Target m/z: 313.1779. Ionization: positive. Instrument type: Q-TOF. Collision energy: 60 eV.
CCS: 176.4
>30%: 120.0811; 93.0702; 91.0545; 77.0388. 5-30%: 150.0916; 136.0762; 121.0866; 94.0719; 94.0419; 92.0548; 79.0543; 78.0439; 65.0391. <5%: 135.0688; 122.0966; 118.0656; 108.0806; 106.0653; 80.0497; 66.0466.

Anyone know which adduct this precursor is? [M+H]+. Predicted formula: C16H20N6O. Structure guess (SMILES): c1nc(CNc2c(C)c(C)nc3ncnn23)c(C)c(OC)c1C.
